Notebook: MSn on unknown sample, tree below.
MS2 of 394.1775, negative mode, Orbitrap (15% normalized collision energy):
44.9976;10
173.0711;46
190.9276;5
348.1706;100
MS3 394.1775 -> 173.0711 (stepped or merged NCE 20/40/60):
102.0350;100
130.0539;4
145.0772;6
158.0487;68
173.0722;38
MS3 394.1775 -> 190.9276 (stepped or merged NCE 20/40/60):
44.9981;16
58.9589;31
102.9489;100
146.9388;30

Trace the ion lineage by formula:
C22H24N3O4- -(C12H15NO3)-> C10H9N2O-
- What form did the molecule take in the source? [M+HCOO]-
- What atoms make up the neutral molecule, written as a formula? C21H23N3O2
- SMILES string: CCCCc1ccc(NC(=O)Cc2nn(C)c(=O)c3ccccc23)cc1
